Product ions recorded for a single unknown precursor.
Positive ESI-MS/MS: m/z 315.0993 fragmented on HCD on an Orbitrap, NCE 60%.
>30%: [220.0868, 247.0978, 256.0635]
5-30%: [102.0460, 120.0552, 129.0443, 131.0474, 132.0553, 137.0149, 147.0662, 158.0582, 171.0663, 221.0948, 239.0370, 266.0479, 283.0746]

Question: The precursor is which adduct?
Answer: [M+H]+
Question: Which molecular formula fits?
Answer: C16H15ClN4O
Question: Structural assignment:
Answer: COC(CNc1ncnc2ncccc12)c1ccccc1Cl
